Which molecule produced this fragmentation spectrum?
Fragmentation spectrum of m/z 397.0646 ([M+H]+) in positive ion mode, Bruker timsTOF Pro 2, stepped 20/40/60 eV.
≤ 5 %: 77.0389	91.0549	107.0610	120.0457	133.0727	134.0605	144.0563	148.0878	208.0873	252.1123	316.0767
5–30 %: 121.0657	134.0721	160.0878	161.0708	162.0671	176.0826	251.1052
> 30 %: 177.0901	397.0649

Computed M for [M+H]+: 397.0646 - 1.0073 = 396.0573
Mass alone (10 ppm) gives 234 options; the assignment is C15H16N4O5S2, error +2.8 ppm, RDBE 10.
Major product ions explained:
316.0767 C15H14N3O3S+, loss of H3NO2S
176.0826 C9H10N3O+, loss of C6H7NO4S2
162.0671 C8H8N3O+, loss of C7H9NO4S2
161.0708 C9H9N2O+, loss of C6H8N2O4S2
160.0878 C9H10N3+, loss of C6H7NO5S2
134.0721 C7H8N3+, loss of C8H9NO5S2
77.0389 C6H5+, loss of C9H12N4O5S2; phenyl
Fragment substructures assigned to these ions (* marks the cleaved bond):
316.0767 *c1ccc(S(=O)(=O)Nc2[nH]nc(-c3ccc(C)o3)c2C)cc1
176.0826 *Nc1[nH]nc(-c2ccc(C)o2)c1C
161.0708 *c1[nH]nc(-c2ccc(C)o2)c1C
77.0389 *c1ccc(*)cc1
The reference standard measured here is N1-[4-methyl-3-(5-methylfuran-2-yl)-1H-pyrazol-5-yl]benzene-1,4-disulfonamide, C15H16N4O5S2, Cc1ccc(-c2n[nH]c(NS(=O)(=O)c3ccc(S(N)(=O)=O)cc3)c2C)o1.
